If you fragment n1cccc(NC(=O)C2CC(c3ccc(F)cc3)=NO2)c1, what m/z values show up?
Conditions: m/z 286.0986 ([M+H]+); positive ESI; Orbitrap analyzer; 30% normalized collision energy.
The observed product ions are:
[149.0709,100], [268.0880,19], [95.0603,16], [192.0455,12], [286.0986,12], [151.0501,10], [240.0932,3], [164.0506,2], [121.0396,2]
